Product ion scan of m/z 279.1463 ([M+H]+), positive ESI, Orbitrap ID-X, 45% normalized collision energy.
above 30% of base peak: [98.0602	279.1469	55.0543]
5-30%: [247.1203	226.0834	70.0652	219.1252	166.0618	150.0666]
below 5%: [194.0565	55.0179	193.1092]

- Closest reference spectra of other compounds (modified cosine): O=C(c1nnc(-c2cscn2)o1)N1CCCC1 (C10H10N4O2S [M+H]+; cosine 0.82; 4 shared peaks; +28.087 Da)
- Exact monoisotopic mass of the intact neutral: 278.1379
- Candidate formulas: C10H19FN4O4 (0.0 ppm), C12H23ClN2O3 (-2.5 ppm), C13H18N4O3 (+4.1 ppm), C11H15FN8 (-4.8 ppm), C11H20F2N4S (+4.9 ppm); 6 CHNOPSFCl formulas within 5 ppm
- Molecular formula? C13H18N4O3
- Fragment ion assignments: 247.1203 C12H15N4O2+; 219.1252 C11H15N4O+; 194.0565 C8H8N3O3+; 166.0618 C7H8N3O2+; 150.0666 C7H8N3O+; 98.0602 C5H8NO+; 70.0652 C4H8N+; 55.0543 C4H7+
- Peaks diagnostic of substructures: 70.0652 = pyrrolinium (proline/pyrrolidine immonium)
- Which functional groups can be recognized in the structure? ester; amide; methoxy; pyrrolidine
- Connectivity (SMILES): COC(=O)C1CCc2nnc(C(=O)N3CCCC3)n2C1
